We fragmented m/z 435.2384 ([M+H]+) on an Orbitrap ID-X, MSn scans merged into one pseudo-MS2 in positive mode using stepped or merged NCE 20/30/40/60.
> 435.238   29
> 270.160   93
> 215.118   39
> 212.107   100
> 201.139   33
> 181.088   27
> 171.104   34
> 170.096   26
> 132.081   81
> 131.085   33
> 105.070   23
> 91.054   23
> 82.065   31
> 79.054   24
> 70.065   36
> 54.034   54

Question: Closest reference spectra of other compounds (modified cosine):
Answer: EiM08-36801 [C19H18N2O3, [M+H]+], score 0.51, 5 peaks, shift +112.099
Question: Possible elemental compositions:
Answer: C25H30N4O3 (-1.5 ppm), C19H36Cl2N6O (-3.8 ppm), C19H34F4O6 (+4.5 ppm); 53 CHNOPSFCl formulas within 5 ppm
Question: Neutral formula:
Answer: C25H30N4O3
Question: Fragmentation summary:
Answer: 270.160 C16H20N3O+, 215.118 C13H15N2O+, 212.107 C14H14NO+, 201.139 C13H17N2+, 171.104 C12H13N+, 132.081 C9H10N+, 70.065 C4H8N+, 54.034 C3H4N+
Question: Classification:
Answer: Organic acids and derivatives / Carboxylic acids and derivatives
Question: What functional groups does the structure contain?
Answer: amide, lactam, methoxy, tertiary amine, benzene ring, piperidine
Question: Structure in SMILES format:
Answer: COc1cccc(CNC(=O)CN2CCC3(CC2)N=C(c2ccc(C)c(C)c2)C(=O)N3)c1
